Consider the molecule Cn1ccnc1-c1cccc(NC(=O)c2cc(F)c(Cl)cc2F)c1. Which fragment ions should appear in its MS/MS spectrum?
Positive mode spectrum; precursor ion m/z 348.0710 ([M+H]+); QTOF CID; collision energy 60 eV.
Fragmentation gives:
{(96.9844 4%) / (104.0496 4%) <C7H6N+> / (116.0502 7%) / (119.0611 24%) / (130.0655 4%) / (131.0610 6%) / (132.0678 4%) / (133.0532 7%) / (145.0768 100%) / (146.0844 72%) / (146.9817 34%) <C6H2ClF2+> / (156.0691 12%) / (157.0760 10%) <C10H9N2+> / (172.0877 56%) / (173.0950 36%) / (174.9764 77%) <C7H2ClF2O+> / (175.0870 9%) / (200.0825 9%) <C11H10N3O+>}
Collision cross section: 181.5
